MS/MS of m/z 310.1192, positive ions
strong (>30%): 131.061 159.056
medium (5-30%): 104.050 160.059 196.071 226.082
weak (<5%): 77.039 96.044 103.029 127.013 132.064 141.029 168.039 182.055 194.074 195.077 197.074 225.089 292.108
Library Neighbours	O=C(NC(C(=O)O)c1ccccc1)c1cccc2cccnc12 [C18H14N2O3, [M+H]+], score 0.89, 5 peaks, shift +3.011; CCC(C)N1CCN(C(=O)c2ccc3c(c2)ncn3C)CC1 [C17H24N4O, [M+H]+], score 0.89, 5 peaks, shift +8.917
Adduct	[M+H]+
Candidate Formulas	C11H20ClF4NO2 (+0.2 ppm), C17H15N3O3 (+1.9 ppm), C9H16F5N3O3 (+2.4 ppm), C12H13F2N7O (-9.8 ppm); 41 CHNOPSFCl formulas within 10 ppm
Formula	C17H15N3O3
Rdbe	12
Smiles	COC(=O)c1ccc(NC(=O)c2cn3c(C)cccc3n2)cc1
Instrument	Bruker timsTOF Pro 2
Collision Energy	40 eV
Ccs	172.7
